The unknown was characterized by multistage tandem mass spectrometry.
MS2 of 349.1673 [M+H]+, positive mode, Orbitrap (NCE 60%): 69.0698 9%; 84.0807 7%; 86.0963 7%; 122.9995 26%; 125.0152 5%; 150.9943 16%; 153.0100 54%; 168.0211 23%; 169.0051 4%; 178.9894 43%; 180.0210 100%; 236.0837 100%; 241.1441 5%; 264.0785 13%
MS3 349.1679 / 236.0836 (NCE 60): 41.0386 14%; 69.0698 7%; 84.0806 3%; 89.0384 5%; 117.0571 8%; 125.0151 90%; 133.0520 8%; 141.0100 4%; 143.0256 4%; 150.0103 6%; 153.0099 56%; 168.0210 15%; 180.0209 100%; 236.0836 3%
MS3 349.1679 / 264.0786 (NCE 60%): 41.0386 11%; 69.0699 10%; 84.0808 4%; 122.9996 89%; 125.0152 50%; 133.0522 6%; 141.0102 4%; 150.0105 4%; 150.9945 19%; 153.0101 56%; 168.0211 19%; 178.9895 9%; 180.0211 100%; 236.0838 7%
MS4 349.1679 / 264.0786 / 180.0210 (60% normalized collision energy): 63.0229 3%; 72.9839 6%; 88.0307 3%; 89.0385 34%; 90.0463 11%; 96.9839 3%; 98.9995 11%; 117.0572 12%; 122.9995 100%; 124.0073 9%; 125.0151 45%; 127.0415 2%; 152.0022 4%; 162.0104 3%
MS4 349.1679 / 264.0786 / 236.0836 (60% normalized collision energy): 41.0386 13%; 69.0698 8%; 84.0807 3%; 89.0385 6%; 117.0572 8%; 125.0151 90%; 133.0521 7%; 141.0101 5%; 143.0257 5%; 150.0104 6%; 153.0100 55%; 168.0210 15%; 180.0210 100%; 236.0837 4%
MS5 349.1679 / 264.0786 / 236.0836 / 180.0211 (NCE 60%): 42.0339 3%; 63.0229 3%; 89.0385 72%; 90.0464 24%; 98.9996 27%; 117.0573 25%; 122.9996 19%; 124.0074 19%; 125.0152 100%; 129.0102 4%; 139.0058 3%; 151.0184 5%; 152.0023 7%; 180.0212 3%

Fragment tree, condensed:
C19H26ClN2O2+, minus C6H11NO gives C13H15ClNO+
C19H26ClN2O2+, minus C5H11N gives C14H15ClNO2+, minus C5H8O gives C9H7ClNO+
C19H26ClN2O2+, minus C5H11N gives C14H15ClNO2+, minus CO gives C13H15ClNO+, minus C4H8 gives C9H7ClNO+
Give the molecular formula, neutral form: C19H25ClN2O2
Putative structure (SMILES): O=C(Cc1c(Cl)cccc1C(=O)N1CCCCC1)N1CCCCC1
